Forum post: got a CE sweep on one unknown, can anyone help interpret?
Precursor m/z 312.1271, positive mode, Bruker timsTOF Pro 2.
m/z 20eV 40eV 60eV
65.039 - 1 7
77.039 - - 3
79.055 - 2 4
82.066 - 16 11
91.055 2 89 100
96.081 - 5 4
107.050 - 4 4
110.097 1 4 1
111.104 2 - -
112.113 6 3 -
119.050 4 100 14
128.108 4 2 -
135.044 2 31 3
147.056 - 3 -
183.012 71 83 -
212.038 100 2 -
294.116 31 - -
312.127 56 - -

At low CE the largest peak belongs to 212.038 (C9H10NO3S+); by high CE, 91.055 (C7H7+) is largest.
Adduct: [M+H]+
Fragments: 294.116 C15H20NO3S+, 212.038 C9H10NO3S+, 183.012 C8H7O3S+, 119.050 C8H7O+, 91.055 C7H7+, 82.066 C5H8N+
Formula: C15H21NO4S
Smiles: CCC1(O)CCN(S(=O)(=O)c2cccc3c2OCC3)CC1
